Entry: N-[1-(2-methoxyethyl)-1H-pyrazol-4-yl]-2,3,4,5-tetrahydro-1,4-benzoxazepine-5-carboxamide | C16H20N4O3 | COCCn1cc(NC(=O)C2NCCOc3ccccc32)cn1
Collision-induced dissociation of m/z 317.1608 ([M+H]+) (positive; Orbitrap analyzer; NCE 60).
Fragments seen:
INTENSE [30-100%]:
148.0755 [C9H10NO+]
MODERATE [5-30%]:
91.0540 [C7H7+]	120.0442 [C7H6NO+]	121.0646 [C8H9O+]	131.0489 [C9H7O+]
FAINT [0-5%]:
54.0337 [C3H4N+]	93.0696 [C7H9+]	103.0540 [C8H7+]	119.0489 [C8H7O+]	120.0806 [C8H10N+]	146.0599 [C9H8NO+]
